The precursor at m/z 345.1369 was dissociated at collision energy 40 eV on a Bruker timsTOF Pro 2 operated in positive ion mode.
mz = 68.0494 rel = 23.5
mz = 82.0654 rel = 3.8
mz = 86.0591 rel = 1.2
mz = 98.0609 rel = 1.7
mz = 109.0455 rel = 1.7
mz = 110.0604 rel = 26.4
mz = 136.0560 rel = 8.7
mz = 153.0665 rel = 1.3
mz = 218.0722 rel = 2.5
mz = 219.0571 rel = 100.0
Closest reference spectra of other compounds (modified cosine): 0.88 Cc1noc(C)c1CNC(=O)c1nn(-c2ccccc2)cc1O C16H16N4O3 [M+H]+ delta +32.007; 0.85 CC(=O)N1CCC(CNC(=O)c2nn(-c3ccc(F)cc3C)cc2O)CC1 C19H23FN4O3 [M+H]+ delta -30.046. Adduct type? [M+H]+. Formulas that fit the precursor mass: C12H20F4N4OS (+0.7 ppm), C17H17FN4O3 (+3.4 ppm), C17H25FO2S2 (+4.7 ppm), C12H26ClN2O5P (+8.2 ppm); 71 CHNOPSFCl formulas within 10 ppm. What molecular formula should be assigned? C17H17FN4O3. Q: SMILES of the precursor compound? Cc1cc(F)ccc1-n1cc(O)c(C(=O)NCc2c(C)noc2C)n1. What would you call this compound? N-[(3,5-dimethyl-1,2-oxazol-4-yl)methyl]-1-(4-fluoro-2-methylphenyl)-4-hydroxy-1H-pyrazole-3-carboxamide.
